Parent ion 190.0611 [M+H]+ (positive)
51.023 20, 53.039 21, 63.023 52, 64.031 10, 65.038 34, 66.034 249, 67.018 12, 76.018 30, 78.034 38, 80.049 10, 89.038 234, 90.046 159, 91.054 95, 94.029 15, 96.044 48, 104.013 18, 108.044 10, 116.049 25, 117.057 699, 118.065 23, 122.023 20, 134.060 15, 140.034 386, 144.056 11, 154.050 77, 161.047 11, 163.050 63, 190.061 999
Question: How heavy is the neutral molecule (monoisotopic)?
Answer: 189.0538
Question: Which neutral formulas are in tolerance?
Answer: C9H7N3O2 (0.0 ppm), C6H11ClF3N (+3.2 ppm), C4H10F3N3S (-4.9 ppm)
Question: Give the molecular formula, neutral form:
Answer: C9H7N3O2
Question: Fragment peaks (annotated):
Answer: 96.044 C5H6NO+, 78.034 C5H4N+, 76.018 C5H2N+, 63.023 C5H3+
Question: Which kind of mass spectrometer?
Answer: Orbitrap ID-X, MSn scans merged into one pseudo-MS2
Question: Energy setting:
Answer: merged NCE 20/40/45/60
